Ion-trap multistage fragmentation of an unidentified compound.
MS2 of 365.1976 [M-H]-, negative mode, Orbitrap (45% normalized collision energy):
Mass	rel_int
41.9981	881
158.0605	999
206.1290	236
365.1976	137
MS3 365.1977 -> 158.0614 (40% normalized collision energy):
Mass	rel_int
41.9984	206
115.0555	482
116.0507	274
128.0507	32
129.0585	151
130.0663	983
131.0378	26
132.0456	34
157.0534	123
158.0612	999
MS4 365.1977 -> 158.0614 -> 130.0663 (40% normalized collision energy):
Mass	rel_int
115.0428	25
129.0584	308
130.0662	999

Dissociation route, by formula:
C21H25N4O2- -(C11H17N3O)-> C10H8NO- -(CO)-> C9H8N-
Formula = C21H26N4O2
Smiles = Cn1cc(C(=O)NCCC2C(=O)Nc3ccccc32)c(C2CCCCC2)n1
